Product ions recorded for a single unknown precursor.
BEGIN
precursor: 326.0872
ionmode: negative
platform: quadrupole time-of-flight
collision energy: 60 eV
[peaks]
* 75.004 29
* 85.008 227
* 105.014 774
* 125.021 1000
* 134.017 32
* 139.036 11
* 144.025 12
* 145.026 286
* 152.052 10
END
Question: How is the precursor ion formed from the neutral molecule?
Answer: [M-H]-
Question: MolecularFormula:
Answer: C13H12F3N5O2
Question: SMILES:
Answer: O=C(c1ccc(C(F)F)c(F)c1)N1CCOCC1c1nnn[nH]1
Question: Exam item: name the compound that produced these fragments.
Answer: 4-[4-(difluoromethyl)-3-fluorobenzoyl]-3-(1H-1,2,3,4-tetrazol-5-yl)morpholine
